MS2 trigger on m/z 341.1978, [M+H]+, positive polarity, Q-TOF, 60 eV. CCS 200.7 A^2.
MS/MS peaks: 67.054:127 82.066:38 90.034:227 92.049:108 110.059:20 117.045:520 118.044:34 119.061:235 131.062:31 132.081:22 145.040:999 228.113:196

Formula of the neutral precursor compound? C19H24N4O2. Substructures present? amide; benzene ring; pyrazole. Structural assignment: O=C(NC1(C(=O)NC(C)C2CC2)CCCC1)c1ccc2[nH]ncc2c1.
